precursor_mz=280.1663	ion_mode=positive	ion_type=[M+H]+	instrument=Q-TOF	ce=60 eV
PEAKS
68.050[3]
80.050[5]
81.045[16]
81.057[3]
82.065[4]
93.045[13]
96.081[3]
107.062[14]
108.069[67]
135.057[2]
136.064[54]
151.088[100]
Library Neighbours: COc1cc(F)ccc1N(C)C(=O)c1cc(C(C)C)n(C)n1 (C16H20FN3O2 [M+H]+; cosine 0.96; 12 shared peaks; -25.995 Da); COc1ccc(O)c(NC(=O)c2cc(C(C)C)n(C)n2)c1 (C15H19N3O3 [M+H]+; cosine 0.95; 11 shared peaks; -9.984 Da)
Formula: C14H21N3O3
Fragments: 151.088 C8H11N2O+; 136.064 C7H8N2O+; 108.069 C6H8N2+; 107.062 C6H7N2+; 81.045 C4H5N2+
Smiles: CC(C)c1cc(C(=O)N2CCC(C(=O)O)CC2)nn1C
